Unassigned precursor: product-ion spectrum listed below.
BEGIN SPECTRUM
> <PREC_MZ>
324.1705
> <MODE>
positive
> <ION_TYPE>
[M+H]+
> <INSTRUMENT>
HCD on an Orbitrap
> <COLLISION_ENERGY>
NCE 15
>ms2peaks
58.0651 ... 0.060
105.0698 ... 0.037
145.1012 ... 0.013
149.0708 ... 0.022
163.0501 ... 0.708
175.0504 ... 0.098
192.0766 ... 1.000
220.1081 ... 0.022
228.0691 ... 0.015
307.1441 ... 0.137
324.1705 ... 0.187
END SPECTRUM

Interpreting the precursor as [M+H]+ gives M = 324.1705 - 1.0073, i.e. 323.1632 Da.
5 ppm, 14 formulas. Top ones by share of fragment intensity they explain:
C19H21N3O2 -0.5 ppm, 99%
C10H23FN7O2P -0.8 ppm, 17%
C11H23ClFN7O -1.4 ppm, 15%
C16H22FN3O3 -4.0 ppm, 93%
C19H21N3O2 (-0.5 ppm, RDBE 11) gives the best fit to the product ions.
Observed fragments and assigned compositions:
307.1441 C19H19N2O2+, loss of ammonia (H3N)
192.0766 C9H10N3O2+, loss of C10H12
175.0504 C9H7N2O2+, loss of C10H15N
163.0501 C8H7N2O2+, loss of C11H15N
Answer: C19H21N3O2, CC1(C)CN(C(=O)Nc2cccc(C(N)=O)c2)C1c1ccccc1
